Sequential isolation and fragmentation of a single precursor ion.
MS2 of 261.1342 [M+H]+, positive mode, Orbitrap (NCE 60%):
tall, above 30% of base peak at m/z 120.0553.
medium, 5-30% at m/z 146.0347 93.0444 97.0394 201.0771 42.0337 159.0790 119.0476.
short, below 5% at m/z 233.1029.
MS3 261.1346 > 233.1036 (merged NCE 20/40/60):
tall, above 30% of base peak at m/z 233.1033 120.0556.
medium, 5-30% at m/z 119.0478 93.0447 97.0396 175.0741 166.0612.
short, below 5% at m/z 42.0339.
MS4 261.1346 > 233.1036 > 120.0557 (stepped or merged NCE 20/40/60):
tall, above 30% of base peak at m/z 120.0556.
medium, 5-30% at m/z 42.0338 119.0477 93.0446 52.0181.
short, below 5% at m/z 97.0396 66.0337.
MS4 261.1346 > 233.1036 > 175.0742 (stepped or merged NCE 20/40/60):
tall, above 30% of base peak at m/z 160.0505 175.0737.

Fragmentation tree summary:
C13H17N4O2+ -(C2H4)-> C11H13N4O2+ -(C5H7NO2)-> C6H6N3+
1. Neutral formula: C13H16N4O2
2. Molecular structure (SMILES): COC1(CNC(=O)c2cnc3cccnn23)CCC1
